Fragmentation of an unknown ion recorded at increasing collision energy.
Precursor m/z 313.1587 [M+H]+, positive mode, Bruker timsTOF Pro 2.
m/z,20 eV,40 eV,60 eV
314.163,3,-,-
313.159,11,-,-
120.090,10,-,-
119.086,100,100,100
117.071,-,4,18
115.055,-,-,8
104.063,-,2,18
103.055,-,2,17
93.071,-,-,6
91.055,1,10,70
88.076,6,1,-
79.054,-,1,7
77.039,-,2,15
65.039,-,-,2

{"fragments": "119.086 C9H11+, 117.071 C9H9+, 104.063 C8H8+, 103.055 C8H7+, 91.055 C7H7+, 77.039 C6H5+", "formula": "C15H24N2O3S", "smiles": "C1COCCN1S(=O)(=O)CCNCc1cccc(C)c1C"}
